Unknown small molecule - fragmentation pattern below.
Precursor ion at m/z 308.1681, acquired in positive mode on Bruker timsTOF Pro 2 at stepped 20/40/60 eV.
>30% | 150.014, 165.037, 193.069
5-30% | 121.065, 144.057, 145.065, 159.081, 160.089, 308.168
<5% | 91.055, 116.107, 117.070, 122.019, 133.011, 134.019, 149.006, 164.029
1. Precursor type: [M+H]+
2. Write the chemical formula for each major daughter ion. 193.069 C11H13OS+; 165.037 C9H9OS+; 160.089 C11H12O+; 159.081 C11H11O+; 150.014 C8H6OS+; 145.065 C10H9O+; 144.057 C10H8O+; 121.065 C8H9O+
3. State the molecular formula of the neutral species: C17H25NO2S
4. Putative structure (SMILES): COc1ccc2c(c1)C(NCC1(CCO)CC1)CCCS2
5. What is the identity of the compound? 2-(1-{[(7-methoxy-2,3,4,5-tetrahydro-1-benzothiepin-5-yl)amino]methyl}cyclopropyl)ethan-1-ol
